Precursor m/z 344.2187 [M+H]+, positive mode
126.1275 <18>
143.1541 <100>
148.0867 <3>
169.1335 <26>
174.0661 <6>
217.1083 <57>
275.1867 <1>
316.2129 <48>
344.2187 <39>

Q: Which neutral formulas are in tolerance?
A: C22H27F2N (+0.8 ppm), C17H25N7O (-1.8 ppm), C19H28F3NO (-2.6 ppm), C14H31F2N3O2S (+2.7 ppm), C11H30ClN7O3 (+4.5 ppm); 10 CHNOPSFCl formulas within 5 ppm
Q: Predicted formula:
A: C17H25N7O
Q: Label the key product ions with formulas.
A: 174.0661 C9H8N3O+; 169.1335 C9H17N2O+; 148.0867 C8H10N3+; 143.1541 C8H19N2+; 126.1275 C8H16N+
Q: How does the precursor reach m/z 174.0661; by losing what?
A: C8H18N4
Q: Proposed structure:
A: Cc1nnnn1-c1cccc(NC(=O)NCCN2CCC(C)CC2)c1
Q: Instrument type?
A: Orbitrap ID-X
Q: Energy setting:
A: NCE 15
